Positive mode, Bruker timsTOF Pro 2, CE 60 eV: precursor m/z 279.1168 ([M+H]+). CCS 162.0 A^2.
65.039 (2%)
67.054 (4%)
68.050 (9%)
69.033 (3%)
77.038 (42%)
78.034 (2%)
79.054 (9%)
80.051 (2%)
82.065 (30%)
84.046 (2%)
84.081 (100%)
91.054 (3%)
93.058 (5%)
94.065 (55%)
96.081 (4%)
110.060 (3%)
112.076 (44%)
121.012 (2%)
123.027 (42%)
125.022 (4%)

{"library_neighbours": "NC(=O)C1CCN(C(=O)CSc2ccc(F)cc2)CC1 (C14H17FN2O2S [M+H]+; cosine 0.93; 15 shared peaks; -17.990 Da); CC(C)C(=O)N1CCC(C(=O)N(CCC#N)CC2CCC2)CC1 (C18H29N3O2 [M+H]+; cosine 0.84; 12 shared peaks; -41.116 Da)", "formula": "C14H18N2O2S", "rdbe": "7", "smiles": "O=C(CSc1ccccc1)N1CCC(C(N)=O)CC1"}
